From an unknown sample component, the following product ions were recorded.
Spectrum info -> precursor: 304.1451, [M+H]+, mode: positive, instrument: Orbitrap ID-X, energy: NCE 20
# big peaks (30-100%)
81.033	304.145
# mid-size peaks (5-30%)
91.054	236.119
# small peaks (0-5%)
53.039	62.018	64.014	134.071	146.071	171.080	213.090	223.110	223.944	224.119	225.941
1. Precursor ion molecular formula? C19H18N3O+
2. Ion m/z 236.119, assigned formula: C15H14N3+
3. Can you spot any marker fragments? 91.054 = benzyl/tropylium
4. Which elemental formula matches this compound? C19H17N3O
5. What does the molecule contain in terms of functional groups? aniline nitrogen, benzene ring, furan, imidazole
6. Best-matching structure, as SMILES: c1ccc(Cn2c(NCc3ccco3)nc3ccccc32)cc1
